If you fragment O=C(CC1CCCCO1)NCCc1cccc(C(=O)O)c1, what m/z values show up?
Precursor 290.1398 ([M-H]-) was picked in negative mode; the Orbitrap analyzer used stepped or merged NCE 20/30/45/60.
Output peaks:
41.9981|0.13 58.0293|0.19 91.0548|0.09 142.0868|0.03 246.1494|0.04 290.1393|1.00
